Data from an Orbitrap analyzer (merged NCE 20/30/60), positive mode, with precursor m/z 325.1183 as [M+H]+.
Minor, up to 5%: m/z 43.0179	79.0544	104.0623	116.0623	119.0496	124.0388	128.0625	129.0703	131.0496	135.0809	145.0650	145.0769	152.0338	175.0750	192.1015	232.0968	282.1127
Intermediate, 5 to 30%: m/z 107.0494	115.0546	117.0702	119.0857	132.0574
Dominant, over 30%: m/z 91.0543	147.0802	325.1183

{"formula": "C18H16N2O4", "smiles": "COc1ccc(C2(C(=O)Nc3cc(-c4ccco4)no3)CC2)cc1", "name": "N-[3-(FURAN-2-YL)-1,2-OXAZOL-5-YL]-1-(4-METHOXYPHENYL)CYCLOPROPANE-1-CARBOXAMIDE"}
